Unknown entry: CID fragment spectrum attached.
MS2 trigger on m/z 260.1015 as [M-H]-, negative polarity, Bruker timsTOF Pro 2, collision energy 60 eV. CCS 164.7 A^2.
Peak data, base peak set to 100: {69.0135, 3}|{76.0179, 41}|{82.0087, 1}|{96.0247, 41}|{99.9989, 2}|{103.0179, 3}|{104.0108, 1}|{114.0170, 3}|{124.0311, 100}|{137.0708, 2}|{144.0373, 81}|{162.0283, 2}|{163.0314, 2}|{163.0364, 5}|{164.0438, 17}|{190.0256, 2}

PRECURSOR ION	C11H13F3N3O-
FRAGMENTS	164.0438 C5H5F3N3-, 144.0373 C5H4F2N3-, 124.0311 C5H3FN3-
FORMULA	C11H14F3N3O
SMILES	Cc1c(C(F)(F)F)n[nH]c1NC(=O)C1CCCC1
NAME	N-[4-methyl-3-(trifluoromethyl)-1H-pyrazol-5-yl]cyclopentanecarboxamide
